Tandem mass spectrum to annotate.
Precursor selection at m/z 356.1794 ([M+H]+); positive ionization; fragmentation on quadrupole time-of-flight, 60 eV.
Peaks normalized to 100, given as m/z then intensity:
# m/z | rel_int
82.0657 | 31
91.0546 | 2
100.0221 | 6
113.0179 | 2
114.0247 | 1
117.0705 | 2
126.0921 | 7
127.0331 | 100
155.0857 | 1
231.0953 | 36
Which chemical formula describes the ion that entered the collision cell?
C20H26N3OS+
Main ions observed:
231.0953 C13H15N2S+; 127.0331 C5H7N2S+; 126.0921 C7H12NO+; 82.0657 C5H8N+
m/z 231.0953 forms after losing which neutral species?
C7H11NO
Any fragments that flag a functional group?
91.0546 = benzyl/tropylium
Neutral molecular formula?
C20H25N3OS
Structure, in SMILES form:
N1CCC(CCC(=O)Nc2nc3c(s2)CC(c2ccccc2)CC3)C1
